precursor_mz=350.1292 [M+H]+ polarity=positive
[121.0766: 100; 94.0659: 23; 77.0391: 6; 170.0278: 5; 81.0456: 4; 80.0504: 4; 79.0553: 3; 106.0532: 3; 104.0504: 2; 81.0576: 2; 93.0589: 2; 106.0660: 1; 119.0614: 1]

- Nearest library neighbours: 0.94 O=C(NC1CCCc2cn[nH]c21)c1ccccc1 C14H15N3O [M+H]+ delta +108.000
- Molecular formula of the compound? C15H19N5O3S
- Diagnostic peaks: 77.0391 = phenyl
- Which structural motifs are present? sulfonamide; urea; benzene ring; pyrazole
- Suggested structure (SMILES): NS(=O)(=O)c1cccc(CNC(=O)NC2CCCc3cn[nH]c32)c1
- Instrument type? Bruker timsTOF Pro 2
- Which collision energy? 60 eV
- CCS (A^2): 174.3
